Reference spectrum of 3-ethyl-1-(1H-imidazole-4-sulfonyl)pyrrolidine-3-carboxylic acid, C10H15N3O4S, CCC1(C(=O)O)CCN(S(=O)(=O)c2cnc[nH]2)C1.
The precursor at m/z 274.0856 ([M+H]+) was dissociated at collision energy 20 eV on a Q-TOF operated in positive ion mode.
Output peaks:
  82.065(7)
  96.081(72)
  97.089(53)
  114.996(9)
  130.991(3)
  133.007(10)
  148.018(4)
  160.018(3)
  164.119(5)
  228.081(100)
  256.075(30)
  258.072(2)
  274.086(25)
